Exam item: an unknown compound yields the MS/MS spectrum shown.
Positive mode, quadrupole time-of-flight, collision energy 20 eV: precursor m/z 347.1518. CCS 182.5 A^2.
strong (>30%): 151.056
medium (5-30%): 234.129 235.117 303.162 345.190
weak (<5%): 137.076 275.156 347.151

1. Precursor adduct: [M+H]+
2. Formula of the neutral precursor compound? C17H19FN4O3
3. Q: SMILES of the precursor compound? Cc1cc(C(=O)N2CCC(n3cc(C(=O)O)nn3)CC2)cc(C)c1F
